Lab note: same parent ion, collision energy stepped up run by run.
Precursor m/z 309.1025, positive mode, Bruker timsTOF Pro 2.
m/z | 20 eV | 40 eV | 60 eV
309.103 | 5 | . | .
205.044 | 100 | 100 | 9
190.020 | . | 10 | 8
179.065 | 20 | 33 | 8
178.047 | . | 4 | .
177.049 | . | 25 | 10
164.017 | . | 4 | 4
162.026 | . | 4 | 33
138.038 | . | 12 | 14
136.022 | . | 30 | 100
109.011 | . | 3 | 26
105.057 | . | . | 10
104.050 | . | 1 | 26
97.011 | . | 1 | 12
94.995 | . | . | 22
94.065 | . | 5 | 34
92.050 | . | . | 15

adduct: [M+H]+
fragments: 205.044 C10H9N2OS+; 190.020 C9H6N2OS+; 179.065 C9H11N2S+; 177.049 C9H9N2S+; 162.026 C8H6N2S+; 92.050 C6H6N+
formula: C13H16N4O3S
smiles: Cc1nc(-c2cc(C(=O)NCC(O)C(N)=O)n(C)c2)cs1
name: 2-hydroxy-3-{[1-methyl-4-(2-methyl-1,3-thiazol-4-yl)-1H-pyrrol-2-yl]formamido}propanamide
